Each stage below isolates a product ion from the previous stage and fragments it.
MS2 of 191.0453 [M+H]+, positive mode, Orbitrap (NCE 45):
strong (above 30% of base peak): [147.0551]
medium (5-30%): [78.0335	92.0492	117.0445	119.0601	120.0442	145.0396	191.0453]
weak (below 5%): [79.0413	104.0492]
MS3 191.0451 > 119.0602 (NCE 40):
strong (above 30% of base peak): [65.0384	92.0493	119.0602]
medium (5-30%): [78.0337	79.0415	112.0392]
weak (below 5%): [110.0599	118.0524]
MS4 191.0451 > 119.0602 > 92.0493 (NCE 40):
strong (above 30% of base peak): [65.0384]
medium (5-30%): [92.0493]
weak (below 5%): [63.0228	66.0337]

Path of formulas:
C9H7N2O3+ -(C2O3)-> C7H7N2+ -(CHN)-> C6H6N+
{"formula": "C9H6N2O3", "smiles": "O=C(O)c1c[nH]c2ccncc2c1=O", "name": "4-HYDROXY-1,6-NAPHTHYRIDINE-3-CARBOXYLIC ACID"}
